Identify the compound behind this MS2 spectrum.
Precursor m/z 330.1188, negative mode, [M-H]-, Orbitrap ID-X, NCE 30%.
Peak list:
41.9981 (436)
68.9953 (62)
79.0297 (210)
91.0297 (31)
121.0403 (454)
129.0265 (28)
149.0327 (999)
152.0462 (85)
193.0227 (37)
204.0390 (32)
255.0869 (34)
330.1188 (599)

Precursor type [M-H]-; M(neutral) = 330.1188 + 1.0073 = 331.1261 Da.
With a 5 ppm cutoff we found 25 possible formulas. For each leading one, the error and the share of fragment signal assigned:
C12H23F2NO5S -1.3 ppm, 64%
C13H16F3N5O2 +1.4 ppm, 100%
C10H17F4N5O3 -2.0 ppm, 75%
C10H18ClN9O2 -3.4 ppm, 93%
C11H21F3N3O3P -3.6 ppm, 73%
Anyone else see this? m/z 68.9953 fits CF3- from C13H16F3N5O2 but nothing from C10H18ClN9O2.
C13H16F3N5O2 explains the most fragment signal, so it is taken as the formula (+1.4 ppm, 7 rings plus double bonds).
Fragment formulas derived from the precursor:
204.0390 C7H5F3N3O-, loss of C6H10N2O
152.0462 C6H6N3O2-, loss of C7H9F3N2
149.0327 C5H4F3N2-, loss of C8H11N3O2
121.0403 C6H5N2O-, loss of C7H10F3N3O
91.0297 C5H3N2-, loss of C8H12F3N3O2
79.0297 C4H3N2-, loss of C9H12F3N3O2
68.9953 CF3-, loss of C12H15N5O2
41.9981 CNO-, loss of C12H15F3N4O; cyanate
Fragmentation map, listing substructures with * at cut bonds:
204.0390 *C(=O)NCc1cc(C(F)(F)F)nn1C
149.0327 *c1cc(C(F)(F)F)nn1C
121.0403 *C(=O)C(*)c1cnn(C)c1
79.0297 *c1cnn(C)c1
All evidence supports C13H16F3N5O2 with the connectivity COC(C(=O)NCc1cc(C(F)(F)F)nn1C)c1cnn(C)c1.
